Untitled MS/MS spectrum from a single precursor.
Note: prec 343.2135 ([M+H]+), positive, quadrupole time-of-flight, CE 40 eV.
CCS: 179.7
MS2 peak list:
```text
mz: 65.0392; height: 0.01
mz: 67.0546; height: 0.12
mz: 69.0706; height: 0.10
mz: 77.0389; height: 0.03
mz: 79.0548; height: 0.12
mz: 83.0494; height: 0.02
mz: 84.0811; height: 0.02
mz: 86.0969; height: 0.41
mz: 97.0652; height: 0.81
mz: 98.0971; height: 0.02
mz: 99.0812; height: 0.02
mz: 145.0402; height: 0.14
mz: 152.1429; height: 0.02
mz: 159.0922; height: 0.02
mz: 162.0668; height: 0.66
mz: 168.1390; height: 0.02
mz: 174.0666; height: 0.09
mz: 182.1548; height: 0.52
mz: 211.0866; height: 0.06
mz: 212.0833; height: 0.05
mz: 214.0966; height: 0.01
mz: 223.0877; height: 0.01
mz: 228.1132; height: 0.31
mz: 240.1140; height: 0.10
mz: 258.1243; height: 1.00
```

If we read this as [M+H]+, the neutral should be 343.2135 - 1.0073 = 342.2062 Da.
Q: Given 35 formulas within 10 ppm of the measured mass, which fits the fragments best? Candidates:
C10H28FN8O2P +1.6 ppm, 93%
C19H26N4O2 +1.9 ppm, 100%
C17H31N2O3P -2.9 ppm, 95%
C18H31ClN2O2 -3.5 ppm, 95%
C12H23FN10O +6.4 ppm, 94%
Preferred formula C19H26N4O2 -- +1.9 ppm, RDBE 9, strongest fragment support.
Assign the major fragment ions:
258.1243 C14H16N3O2+, loss of piperidine (C5H11N)
182.1548 C11H20NO+, loss of C8H7N3O
162.0668 C8H8N3O+, loss of C11H19NO
97.0652 C6H9O+, loss of C13H18N4O
86.0969 C5H12N+, loss of C14H15N3O2
Match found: C19H26N4O2 / O=c1[nH]c(NCC2(N3CCCCC3)CCOCC2)nc2ccccc12
